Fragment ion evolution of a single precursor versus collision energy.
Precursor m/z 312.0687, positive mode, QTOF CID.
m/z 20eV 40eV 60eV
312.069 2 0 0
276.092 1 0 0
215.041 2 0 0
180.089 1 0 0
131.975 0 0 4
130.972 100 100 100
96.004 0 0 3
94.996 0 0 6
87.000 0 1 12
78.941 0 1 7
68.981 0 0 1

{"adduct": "[M+H]+", "fragments": "130.972 C5H4ClS+", "formula": "C12H14ClN5OS", "smiles": "O=C(c1c[nH]nn1)N1CCN(Cc2ccc(Cl)s2)CC1"}
